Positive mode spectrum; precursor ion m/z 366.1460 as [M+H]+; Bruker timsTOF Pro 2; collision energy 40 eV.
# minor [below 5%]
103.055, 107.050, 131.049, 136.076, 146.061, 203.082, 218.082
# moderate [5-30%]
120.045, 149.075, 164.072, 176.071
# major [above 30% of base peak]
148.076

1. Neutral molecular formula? C20H19N3O4
2. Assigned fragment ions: 203.082 C11H11N2O2+, 176.071 C10H10NO2+, 164.072 C9H10NO2+, 148.076 C9H10NO+, 120.045 C7H6NO+
3. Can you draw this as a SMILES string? COc1cccc(-c2noc(CCN3C(=O)C(C)Oc4ccccc43)n2)c1
